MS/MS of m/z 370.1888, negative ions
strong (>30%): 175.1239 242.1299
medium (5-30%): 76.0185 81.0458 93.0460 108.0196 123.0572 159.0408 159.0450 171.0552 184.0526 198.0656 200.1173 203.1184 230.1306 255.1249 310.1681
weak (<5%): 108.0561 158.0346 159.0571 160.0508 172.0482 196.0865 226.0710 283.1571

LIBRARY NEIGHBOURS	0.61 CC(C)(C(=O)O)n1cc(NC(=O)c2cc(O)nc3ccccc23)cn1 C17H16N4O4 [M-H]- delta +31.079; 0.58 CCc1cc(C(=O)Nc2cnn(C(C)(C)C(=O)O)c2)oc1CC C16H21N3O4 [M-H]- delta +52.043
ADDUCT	[M-H]-
FORMULA	C19H25N5O3
FRAGMENTS	310.1681 C17H20N5O-, 255.1249 C14H15N4O-, 203.1184 C12H15N2O-, 200.1173 C12H14N3-, 175.1239 C11H15N2-, 108.0196 C4H2N3O-, 93.0460 C5H5N2-, 76.0185 C5H2N-
GROUPS	carboxylic acid; amide; pyridine; pyrazole
SMILES	CC(C)(C(=O)O)n1cc(NC(=O)c2ccc(N3CCCCCC3)nc2)cn1
INSTRUMENT	Bruker timsTOF Pro 2
COLLISION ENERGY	60 eV
CCS	187.0
